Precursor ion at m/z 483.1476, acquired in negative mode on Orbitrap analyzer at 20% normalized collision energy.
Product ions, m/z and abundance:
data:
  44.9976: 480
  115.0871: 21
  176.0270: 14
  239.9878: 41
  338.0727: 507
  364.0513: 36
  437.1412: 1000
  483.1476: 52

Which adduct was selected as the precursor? [M+HCOO]-. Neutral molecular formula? C20H27ClN4O3S. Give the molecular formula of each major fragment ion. 437.1412 C20H26ClN4O3S-; 364.0513 C16H15ClN3O3S-; 338.0727 C15H17ClN3O2S-. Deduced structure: CC1=C(c2ccc(Cl)cc2)S(=O)(=O)N=C1N1CCC(NC(=O)NC(C)(C)C)CC1. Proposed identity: 1-{1-[5-(4-CHLOROPHENYL)-4-METHYL-1,1-DIOXIDO-3-ISOTHIAZOLYL]-4-PIPERIDINYL}-3-(2-METHYL-2-PROPANYL)UREA.
